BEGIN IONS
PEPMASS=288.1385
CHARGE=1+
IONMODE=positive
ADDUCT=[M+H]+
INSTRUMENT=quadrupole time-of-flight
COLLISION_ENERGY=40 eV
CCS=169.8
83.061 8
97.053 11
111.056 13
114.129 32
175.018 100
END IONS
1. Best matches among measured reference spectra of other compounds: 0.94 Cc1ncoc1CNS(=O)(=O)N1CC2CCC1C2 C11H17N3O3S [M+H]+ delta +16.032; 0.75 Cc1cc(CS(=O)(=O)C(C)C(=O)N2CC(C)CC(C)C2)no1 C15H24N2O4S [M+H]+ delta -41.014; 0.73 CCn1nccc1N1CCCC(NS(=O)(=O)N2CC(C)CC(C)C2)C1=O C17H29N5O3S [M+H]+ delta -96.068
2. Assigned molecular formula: C12H21N3O3S
3. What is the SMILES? O=S(=O)(NCc1ocnc1C)N1CCC(CC)CC1
